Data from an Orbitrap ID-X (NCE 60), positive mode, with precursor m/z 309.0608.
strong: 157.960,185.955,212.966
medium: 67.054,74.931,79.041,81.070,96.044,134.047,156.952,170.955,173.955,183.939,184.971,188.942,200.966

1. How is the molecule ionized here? [M+H]+
2. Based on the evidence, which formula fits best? C14H17BrN2O
3. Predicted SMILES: O=C(NCCC1=CCCCC1)c1cncc(Br)c1
